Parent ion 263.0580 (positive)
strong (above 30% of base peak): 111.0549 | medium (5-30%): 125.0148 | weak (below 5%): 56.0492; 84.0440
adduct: [M+H]+
formula: C13H11ClN2O2
precursor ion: C13H12ClN2O2+
fragments: 125.0148 C7H6Cl+; 111.0549 C5H7N2O+
smiles: O=C(Cc1cccc(Cl)c1)Nc1c[nH]ccc1=O
instrument: Orbitrap ID-X
collision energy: NCE 60%
